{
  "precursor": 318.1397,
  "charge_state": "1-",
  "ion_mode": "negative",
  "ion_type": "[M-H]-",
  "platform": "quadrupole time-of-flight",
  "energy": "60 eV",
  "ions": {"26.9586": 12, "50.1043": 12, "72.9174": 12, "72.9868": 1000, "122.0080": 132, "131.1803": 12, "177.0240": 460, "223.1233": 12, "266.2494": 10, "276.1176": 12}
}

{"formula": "C15H21N5OS", "fragments": "177.0240 C7H5N4S-", "smiles": "CCC(CC)(CC)NC(=O)Nc1nnc(-c2ccccn2)s1", "name": "3-(3-ethylpentan-3-yl)-1-[5-(pyridin-2-yl)-1,3,4-thiadiazol-2-yl]urea"}
